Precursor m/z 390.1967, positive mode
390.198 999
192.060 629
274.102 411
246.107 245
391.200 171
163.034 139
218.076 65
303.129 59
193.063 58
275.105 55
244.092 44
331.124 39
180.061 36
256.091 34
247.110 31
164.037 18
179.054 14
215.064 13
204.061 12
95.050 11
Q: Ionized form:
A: [M+H]+
Q: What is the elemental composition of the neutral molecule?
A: C19H27N5O2S
Q: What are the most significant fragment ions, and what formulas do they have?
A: 331.124 C16H19N4O2S+; 303.129 C15H19N4OS+; 274.102 C14H16N3OS+; 246.107 C13H16N3S+; 244.092 C13H14N3S+; 218.076 C11H12N3S+; 192.060 C9H10N3S+; 163.034 C8H7N2S+
Q: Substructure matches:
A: amide; piperidine; thiophene; pyrimidine
Q: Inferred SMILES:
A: CCCNC(=O)CNC(=O)C1CCN(c2ncnc3sc(C)c(C)c23)CC1
Q: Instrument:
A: Bruker timsTOF Pro 2
Q: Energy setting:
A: 20/40/60 eV combined
Q: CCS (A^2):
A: 189.7
